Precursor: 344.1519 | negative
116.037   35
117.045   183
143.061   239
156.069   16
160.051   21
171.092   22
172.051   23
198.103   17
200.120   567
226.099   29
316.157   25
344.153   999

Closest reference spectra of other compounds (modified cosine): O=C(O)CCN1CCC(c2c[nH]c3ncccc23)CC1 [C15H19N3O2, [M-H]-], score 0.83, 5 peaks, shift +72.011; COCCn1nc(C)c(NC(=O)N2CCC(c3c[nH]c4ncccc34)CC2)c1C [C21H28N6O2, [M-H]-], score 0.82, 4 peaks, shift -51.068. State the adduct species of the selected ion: [M-H]-. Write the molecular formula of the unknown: C20H19N5O. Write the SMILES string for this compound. O=C(c1ccc2cc[nH]c2n1)N1CCC(c2c[nH]c3ncccc23)CC1. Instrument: Bruker timsTOF Pro 2. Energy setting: 40 eV. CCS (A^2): 189.5.
